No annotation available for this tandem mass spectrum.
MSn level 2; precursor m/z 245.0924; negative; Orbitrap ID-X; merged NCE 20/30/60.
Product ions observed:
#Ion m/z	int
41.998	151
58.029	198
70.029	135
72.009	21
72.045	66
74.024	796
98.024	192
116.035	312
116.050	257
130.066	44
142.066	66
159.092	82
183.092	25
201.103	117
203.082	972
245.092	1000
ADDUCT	[M-H]-
FORMULA	C13H14N2O3
CLASS	Organic acids and derivatives > Carboxylic acids and derivatives > Amino acids, peptides, and analogues
SMILES	CC(=O)NC(Cc1c[nH]c2ccccc12)C(=O)O
NAME	N-Acetyl-DL-tryptophan
